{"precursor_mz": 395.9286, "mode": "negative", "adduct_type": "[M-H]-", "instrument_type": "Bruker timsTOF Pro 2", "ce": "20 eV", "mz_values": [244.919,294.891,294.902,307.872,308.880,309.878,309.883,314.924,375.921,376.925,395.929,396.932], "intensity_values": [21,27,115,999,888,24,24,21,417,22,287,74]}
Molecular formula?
C11H10BrF2N3O2S2
Contained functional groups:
aniline nitrogen; sulfonamide; benzene ring; aryl fluoride; aryl bromide
Putative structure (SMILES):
CC(C)c1nnc(NS(=O)(=O)c2cc(F)c(Br)cc2F)s1
